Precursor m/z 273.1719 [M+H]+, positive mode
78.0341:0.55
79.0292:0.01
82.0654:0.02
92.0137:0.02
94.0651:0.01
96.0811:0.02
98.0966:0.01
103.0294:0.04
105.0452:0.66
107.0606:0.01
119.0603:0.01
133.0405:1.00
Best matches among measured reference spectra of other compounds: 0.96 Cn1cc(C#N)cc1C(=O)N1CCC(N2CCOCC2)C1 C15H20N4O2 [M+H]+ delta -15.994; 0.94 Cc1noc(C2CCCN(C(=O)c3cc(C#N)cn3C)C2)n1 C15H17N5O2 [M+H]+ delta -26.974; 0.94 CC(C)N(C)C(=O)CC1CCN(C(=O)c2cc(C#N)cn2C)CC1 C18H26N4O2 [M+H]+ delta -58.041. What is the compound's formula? C15H20N4O. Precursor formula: C15H21N4O+. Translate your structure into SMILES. c1(C(=O)N2CCC3CCC(C2)N3C)cc(C#N)cn1C. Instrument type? Bruker timsTOF Pro 2. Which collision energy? 60 eV. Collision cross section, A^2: 168.7.
